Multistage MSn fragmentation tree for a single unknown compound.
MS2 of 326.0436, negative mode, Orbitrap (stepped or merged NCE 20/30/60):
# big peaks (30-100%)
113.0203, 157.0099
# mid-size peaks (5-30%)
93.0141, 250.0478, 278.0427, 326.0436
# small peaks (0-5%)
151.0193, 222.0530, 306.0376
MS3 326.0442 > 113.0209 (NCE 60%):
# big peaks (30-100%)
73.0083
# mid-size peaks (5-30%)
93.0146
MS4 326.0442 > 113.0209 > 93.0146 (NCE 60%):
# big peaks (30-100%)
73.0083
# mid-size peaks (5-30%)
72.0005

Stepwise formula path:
C15H8F4NO3- -(C9H5F2NO3)-> C6H3F2- -(FH)-> C6H2F-
What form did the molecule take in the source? [M-H]-. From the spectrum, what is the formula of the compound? C15H9F4NO3. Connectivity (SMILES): O=C(COC(=O)c1ccc(F)cc1F)Nc1cc(F)cc(F)c1.
